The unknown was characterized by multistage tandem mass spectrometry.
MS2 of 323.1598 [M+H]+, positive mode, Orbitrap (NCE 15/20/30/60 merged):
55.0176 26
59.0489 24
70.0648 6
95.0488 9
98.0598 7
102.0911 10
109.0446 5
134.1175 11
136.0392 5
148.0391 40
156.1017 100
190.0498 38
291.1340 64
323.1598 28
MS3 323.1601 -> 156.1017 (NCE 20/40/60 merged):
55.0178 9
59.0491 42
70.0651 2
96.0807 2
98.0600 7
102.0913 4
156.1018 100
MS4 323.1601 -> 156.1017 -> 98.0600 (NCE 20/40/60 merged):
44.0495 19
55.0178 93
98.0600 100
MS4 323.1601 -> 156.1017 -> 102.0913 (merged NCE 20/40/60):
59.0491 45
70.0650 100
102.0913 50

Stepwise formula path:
C16H23N2O5+ -(C8H9NO3)-> C8H14NO2+ -(C3H6O)-> C5H8NO+
C16H23N2O5+ -(C8H9NO3)-> C8H14NO2+ -(C3H2O)-> C5H12NO+
{"formula": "C16H22N2O5", "smiles": "COCCN(CCOC)C(=O)CCn1c(=O)oc2ccccc21"}
